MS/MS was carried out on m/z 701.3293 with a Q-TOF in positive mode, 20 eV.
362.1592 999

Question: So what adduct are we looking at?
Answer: [2M+Na]+
Question: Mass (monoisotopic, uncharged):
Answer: 339.1695
Question: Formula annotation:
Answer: C18H21N5O2
Question: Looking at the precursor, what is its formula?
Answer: C36H42N10NaO4+
Question: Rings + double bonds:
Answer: 11
Question: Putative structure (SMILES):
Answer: CC1(C(=O)N2CC(n3cc(C(N)=O)nn3)C2)CCCc2ccccc21
